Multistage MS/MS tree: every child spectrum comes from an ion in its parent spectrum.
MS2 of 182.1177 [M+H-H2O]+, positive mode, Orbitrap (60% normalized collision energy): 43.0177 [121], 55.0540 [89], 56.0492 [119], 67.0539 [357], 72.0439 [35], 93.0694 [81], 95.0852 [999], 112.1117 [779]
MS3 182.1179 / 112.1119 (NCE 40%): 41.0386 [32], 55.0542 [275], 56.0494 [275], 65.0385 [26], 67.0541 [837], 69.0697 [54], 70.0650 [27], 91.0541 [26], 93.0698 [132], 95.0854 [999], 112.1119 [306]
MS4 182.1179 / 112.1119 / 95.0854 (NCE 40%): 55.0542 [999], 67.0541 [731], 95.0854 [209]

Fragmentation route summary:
C10H16NO2+, minus C3H2O2 gives C7H14N+, minus H3N gives C7H11+
Suggest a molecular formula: C10H17NO3
Canonical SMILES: CC(=O)NC1(C(=O)O)CCC(C)CC1
